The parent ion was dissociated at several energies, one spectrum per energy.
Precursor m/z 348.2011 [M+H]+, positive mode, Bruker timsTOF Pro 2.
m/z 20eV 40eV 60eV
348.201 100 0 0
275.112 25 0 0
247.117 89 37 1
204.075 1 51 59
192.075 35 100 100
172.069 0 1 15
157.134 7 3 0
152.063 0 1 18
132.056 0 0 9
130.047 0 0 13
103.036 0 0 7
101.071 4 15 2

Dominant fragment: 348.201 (C15H25F3N5O+) at low energy, 192.075 (C7H9F3N3+) at high energy.
{"formula": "C15H24F3N5O", "smiles": "CC(NCc1nnc2n1CC(C(F)(F)F)CC2)C(=O)NC(C)(C)C"}
